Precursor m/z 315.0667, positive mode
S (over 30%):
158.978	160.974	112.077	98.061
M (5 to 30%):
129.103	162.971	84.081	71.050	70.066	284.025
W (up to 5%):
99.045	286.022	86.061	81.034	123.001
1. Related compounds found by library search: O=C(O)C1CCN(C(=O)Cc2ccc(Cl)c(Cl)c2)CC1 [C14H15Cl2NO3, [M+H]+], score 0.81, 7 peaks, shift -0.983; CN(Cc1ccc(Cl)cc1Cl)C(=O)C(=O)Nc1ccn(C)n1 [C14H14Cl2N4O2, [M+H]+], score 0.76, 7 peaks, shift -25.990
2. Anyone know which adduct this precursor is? [M+H]+
3. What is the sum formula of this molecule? C14H16Cl2N2O2
4. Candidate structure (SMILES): c1(Cl)ccc(Cl)c(CC(=O)NC2CCC(=O)N(C)C2)c1
5. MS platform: Bruker timsTOF Pro 2
6. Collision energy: 40 eV
7. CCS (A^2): 169.5
